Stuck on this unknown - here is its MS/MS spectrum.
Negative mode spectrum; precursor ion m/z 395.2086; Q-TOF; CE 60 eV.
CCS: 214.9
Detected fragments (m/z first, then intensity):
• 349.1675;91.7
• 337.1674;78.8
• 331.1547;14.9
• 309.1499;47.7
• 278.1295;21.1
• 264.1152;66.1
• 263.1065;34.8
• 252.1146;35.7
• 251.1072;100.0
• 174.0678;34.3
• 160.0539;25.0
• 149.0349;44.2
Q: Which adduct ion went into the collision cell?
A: [M-H]-
Q: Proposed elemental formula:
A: C22H28N4O3
Q: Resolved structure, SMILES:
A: Cc1nc(N2CCOCC2)ccc1NC(=O)c1cccc(CN2CCOCC2)c1
